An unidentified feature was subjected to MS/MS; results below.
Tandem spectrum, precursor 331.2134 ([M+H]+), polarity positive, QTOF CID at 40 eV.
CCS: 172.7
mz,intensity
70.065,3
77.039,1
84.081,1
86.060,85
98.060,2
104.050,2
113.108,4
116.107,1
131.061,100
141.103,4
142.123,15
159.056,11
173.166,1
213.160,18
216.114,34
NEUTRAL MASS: 330.2056
FRAGMENTS: 216.114 C12H14N3O+, 213.160 C11H21N2O2+, 159.056 C9H7N2O+, 142.123 C8H16NO+, 141.103 C7H13N2O+, 131.061 C8H7N2+, 113.108 C6H13N2+, 86.060 C4H8NO+
FORMULA: C18H26N4O2
SMILES: CN(CCN1CCOC(C)(C)C1)C(=O)Cn1cc2ccccc2n1
